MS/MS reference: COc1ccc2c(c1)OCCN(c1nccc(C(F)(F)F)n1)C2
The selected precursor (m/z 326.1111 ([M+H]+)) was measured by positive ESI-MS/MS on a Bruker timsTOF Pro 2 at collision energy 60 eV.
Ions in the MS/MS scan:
190.059; I=83 [C7H7F3N3+]
188.043; I=10 [C7H5F3N3+]
170.052; I=48 [C7H6F2N3+]
169.045; I=100
164.044; I=19 [C5H5F3N3+]
163.048; I=23
150.047; I=18 [C7H5FN3+]
148.038; I=10
147.017; I=13 [C5H2F3N2+]
144.037; I=34
143.042; I=26
129.027; I=33
123.035; I=12
120.055; I=17 [C6H6N3+]
119.048; I=16 [C8H7O+]
117.026; I=15
102.015; I=31
94.041; I=16
93.045; I=13
77.039; I=11 [C6H5+]
Collision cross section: 168.8
